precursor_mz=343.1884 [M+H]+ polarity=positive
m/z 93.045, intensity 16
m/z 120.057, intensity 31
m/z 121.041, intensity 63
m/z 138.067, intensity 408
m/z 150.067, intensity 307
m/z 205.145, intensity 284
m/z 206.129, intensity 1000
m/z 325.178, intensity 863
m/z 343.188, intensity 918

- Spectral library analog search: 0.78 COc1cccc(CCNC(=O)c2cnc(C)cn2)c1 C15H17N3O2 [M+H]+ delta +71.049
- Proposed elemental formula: C17H22N6O2
- What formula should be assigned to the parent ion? C17H23N6O2+
- Annotate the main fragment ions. 325.178 C17H21N6O+, 206.129 C11H16N3O+, 138.067 C6H8N3O+
- Output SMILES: Cc1cnc(C(=O)NCC(NC(=O)c2cnc(C)cn2)C(C)C)cn1
- Name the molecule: 5-methyl-N-{3-methyl-1-[(5-methylpyrazin-2-yl)formamido]butan-2-yl}pyrazine-2-carboxamide
- Instrument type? Bruker timsTOF Pro 2
- Collision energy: 20 eV
- Collision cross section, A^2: 185.8
